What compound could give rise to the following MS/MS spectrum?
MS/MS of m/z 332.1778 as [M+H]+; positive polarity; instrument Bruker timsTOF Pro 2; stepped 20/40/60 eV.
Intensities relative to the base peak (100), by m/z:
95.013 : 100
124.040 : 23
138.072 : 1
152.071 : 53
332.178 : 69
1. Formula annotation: C18H22FN3O2
2. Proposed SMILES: O=C(NCCCN1CCN(c2ccccc2F)CC1)c1ccco1
3. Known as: N-{3-[4-(2-fluorophenyl)piperazin-1-yl]propyl}furan-2-carboxamide
